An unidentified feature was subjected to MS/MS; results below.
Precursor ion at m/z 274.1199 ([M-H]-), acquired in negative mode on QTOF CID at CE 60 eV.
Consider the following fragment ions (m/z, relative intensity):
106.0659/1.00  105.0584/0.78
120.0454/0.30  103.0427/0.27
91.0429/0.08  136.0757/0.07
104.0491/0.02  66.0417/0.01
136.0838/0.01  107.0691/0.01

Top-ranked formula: C14H17N3O3. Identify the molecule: 3-(methoxymethyl)-5-{[(3-methyl-1H-pyrazol-4-yl)methyl]amino}benzoic acid. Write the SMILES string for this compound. COCc1cc(NCc2c[nH]nc2C)cc(C(=O)O)c1.
